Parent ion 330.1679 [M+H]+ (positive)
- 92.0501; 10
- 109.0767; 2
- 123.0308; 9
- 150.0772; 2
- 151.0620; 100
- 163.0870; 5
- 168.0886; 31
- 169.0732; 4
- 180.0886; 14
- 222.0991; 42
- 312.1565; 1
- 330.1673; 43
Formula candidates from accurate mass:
C9H25Cl2N9 (-1.1 ppm), C12H20FN7O3 (-1.6 ppm), C15H19N7O2 (+1.8 ppm), C15H21F6N (+8.5 ppm), C14H26F3NO2S (-9.1 ppm); 40 CHNOPSFCl formulas within 10 ppm
Predicted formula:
C15H19N7O2
What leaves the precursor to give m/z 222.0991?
C6H8N2
Give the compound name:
N-[(pyridin-3-yl)methyl]-3-({4H,5H,6H,7H-[1,2,4]triazolo[1,5-a]pyrimidin-2-yl}formamido)propanamide
Assigned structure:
c1ccc(CNC(=O)CCNC(=O)c2nc3n(n2)CCCN3)cn1
Instrument:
Bruker timsTOF Pro 2
Energy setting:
stepped 20/40/60 eV
CCS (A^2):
245.9
